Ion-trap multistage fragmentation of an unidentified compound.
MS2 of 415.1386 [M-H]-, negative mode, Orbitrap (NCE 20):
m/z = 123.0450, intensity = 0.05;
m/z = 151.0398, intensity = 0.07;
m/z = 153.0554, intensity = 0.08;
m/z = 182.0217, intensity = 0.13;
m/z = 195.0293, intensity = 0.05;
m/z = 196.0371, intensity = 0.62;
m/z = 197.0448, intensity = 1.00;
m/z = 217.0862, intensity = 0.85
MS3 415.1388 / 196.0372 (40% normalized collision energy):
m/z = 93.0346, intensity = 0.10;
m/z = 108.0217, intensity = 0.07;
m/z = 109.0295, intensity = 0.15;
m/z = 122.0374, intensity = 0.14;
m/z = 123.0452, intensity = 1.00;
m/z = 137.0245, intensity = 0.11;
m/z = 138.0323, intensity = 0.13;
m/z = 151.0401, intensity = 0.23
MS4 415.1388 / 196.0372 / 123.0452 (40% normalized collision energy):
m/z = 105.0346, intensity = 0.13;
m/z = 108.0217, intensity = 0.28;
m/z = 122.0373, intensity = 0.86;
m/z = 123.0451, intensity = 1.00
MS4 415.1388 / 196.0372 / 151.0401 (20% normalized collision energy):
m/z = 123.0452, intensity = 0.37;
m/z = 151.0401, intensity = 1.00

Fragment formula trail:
C22H23O8-, minus C13H15O3 gives C9H8O5-, minus C2HO3 gives C7H7O2-
C22H23O8-, minus C13H15O3 gives C9H8O5-, minus CHO2 gives C8H7O3-
What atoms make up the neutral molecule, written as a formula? C22H24O8
Please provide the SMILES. CC=CC1=CC2=C(CO1)C(=O)C(C)(O)C(OC(=O)c1c(O)cc(OC)c(O)c1C)C2
